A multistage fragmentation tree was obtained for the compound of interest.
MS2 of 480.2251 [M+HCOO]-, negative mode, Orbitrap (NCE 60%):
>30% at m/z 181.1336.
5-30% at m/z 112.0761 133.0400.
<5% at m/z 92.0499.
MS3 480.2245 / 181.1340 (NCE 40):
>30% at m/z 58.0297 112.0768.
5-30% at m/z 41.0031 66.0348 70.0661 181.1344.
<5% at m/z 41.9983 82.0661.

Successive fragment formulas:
C25H30N5O5-, minus C15H13N3O4 gives C10H17N2O-
Q: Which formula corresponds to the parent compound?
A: C24H29N5O3
Q: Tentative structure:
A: O=C(Nc1ccccc1)Nc1ccc(NC(=O)N2CCCC(C(=O)NCC3CC3)C2)cc1
Q: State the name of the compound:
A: N3-(CYCLOPROPYLMETHYL)-N1-{4-[(PHENYLCARBAMOYL)AMINO]PHENYL}PIPERIDINE-1,3-DICARBOXAMIDE
